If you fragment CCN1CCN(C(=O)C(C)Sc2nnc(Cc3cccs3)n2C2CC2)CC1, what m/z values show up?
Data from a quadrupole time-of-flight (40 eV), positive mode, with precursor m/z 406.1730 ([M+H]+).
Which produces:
dominant [>30%]	292.0581 [C13H14N3OS2+], 264.0630 [C12H14N3S2+]
intermediate [5-30%]	113.1075 [C6H13N2+], 97.0108 [C5H5S+], 294.0548, 266.0590, 165.0489 [C8H9N2S+], 140.0280 [C5H6N3S+], 137.0418, 180.0598 [C8H10N3S+], 112.1001 [C6H12N2+], 84.0810 [C5H10N+], 141.1391 [C8H17N2+]
minor [<5%]	222.0152 [C9H8N3S2+], 123.0261, 206.0750 [C10H12N3S+]
Ion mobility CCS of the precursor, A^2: 189.5
